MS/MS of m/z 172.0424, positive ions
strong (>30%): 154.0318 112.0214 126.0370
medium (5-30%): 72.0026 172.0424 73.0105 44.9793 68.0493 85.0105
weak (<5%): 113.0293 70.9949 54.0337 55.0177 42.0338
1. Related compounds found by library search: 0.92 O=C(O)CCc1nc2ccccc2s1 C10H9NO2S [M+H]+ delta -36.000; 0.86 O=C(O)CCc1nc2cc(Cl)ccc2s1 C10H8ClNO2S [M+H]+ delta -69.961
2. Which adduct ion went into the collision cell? [M+H]+
3. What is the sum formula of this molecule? C7H9NO2S
4. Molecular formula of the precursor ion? C7H10NO2S+
5. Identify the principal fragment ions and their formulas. 154.0318 C7H8NOS+, 126.0370 C6H8NS+, 112.0214 C5H6NS+
6. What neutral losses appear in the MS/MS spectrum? H2O (water) to 154.0318; CH2O2 (formic acid (or H2O + CO)) to 126.0370; C2H4O2 (acetic acid) to 112.0214
7. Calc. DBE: 4
8. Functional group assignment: carboxylic acid, thiazole
9. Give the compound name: 3-(4-methyl-1,3-thiazol-2-yl)propanoic acid
10. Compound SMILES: Cc1csc(CCC(=O)O)n1
11. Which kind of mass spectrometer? Orbitrap ID-X
12. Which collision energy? NCE 20/30/60 merged
